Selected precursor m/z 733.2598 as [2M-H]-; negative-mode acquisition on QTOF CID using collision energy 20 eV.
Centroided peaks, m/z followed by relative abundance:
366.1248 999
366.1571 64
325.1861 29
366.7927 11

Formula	C20H18FN3O3
